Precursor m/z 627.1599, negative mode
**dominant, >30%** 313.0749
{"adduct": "[2M-H]-", "formula": "C14H16ClFN2O3", "precursor_ion": "C28H31Cl2F2N4O6-", "instrument": "Bruker timsTOF Pro 2", "collision_energy": "20 eV", "ccs": "236.9"}
